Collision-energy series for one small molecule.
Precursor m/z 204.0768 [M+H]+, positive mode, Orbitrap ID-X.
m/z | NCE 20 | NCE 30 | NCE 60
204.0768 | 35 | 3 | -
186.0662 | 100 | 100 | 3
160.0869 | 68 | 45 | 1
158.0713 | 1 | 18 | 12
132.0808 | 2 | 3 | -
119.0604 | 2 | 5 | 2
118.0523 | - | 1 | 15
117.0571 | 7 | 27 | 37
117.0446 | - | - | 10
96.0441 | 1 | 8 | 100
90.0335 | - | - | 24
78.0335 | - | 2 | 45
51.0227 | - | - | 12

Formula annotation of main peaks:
186.0662 C10H8N3O+; 160.0869 C9H10N3+; 158.0713 C9H8N3+; 78.0335 C5H4N+
Formula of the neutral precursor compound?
C10H9N3O2
Annotated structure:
Cc1cc(C(=O)O)nn1-c1ccccn1
